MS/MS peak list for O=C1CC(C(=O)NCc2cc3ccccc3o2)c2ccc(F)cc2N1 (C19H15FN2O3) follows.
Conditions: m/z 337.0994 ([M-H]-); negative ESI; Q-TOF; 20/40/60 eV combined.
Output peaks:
m/z (Th);I(rel);Ion
117.0347;13;C8H5O-
126.0350;2;C9H4N-
134.0416;18;C8H5FN-
136.0568;5;C8H7FN-
142.0297;4;C9H4NO-
144.0456;2;C9H6NO-
146.0415;20;C9H5FN-
146.0610;6;C9H8NO-
149.0286;5;C8H4FNO-
150.0362;2;C8H5FNO-
162.0364;37;C9H5FNO-
164.0518;100;C9H7FNO-
190.0308;9;C10H5FNO2-
231.0580;8;
294.0949;3;C18H13FNO2-
337.0998;97;C19H14FN2O3-
Ion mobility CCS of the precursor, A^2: 181.9
